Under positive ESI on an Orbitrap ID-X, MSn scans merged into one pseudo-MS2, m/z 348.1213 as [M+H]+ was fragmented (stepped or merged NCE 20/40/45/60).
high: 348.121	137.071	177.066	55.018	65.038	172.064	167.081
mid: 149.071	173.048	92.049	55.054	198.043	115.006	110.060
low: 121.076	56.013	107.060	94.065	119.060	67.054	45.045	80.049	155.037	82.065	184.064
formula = C16H18ClN5O2
fragments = 177.066 C9H9N2O2+, 137.071 C7H9N2O+, 55.018 C3H3O+
smiles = C(C1CN(C(=O)Cn2cnc(C3CC3)cc2=O)C1)n1cc(Cl)cn1
